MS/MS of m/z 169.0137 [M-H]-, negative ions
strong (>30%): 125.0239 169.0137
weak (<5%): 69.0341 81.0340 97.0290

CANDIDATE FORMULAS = C5H8F2O2S (-1.9 ppm), C7H6O5 (-3.2 ppm), C8H7FOS (+4.8 ppm)
FORMULA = C7H6O5
RDBE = 5
NAME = Gallic acid
SMILES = O=C(O)c1cc(O)c(O)c(O)c1
INSTRUMENT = Orbitrap ID-X
COLLISION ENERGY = 20% (normalized)
